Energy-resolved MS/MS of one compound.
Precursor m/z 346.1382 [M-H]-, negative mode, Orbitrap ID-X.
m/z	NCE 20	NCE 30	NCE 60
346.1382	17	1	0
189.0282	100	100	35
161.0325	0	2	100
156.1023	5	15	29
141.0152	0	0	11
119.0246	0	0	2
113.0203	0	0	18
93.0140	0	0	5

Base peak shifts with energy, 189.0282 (C7H4F3N2O-) first, then 161.0325 (C6H4F3N2-) at the top of the ramp.
1. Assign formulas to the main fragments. 189.0282 C7H4F3N2O-; 161.0325 C6H4F3N2-; 156.1023 C8H14NO2-
2. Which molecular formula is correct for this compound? C15H20F3N3O3
3. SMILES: Cn1nc(C(F)(F)F)cc1CC(=O)N1CCCC(CCC(=O)O)C1
